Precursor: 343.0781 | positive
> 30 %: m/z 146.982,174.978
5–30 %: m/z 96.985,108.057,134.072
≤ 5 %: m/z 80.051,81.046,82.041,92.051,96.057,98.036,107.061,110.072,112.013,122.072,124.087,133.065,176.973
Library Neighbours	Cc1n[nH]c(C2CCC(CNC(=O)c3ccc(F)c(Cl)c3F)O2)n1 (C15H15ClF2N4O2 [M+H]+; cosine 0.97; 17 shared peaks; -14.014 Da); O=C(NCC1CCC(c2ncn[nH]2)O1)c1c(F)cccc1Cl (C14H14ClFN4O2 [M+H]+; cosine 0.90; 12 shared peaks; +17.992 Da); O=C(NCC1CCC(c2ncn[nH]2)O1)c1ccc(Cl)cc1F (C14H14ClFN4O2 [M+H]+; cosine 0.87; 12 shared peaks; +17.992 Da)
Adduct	[M+H]+
Neutral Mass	342.0695
Formula	C14H13ClF2N4O2
Fragments	146.982 C6H2ClF2+
Smiles	O=C(NCC1CCC(c2ncn[nH]2)O1)c1c(F)ccc(F)c1Cl
Instrument	Bruker timsTOF Pro 2
Collision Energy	60 eV
Ccs	172.7
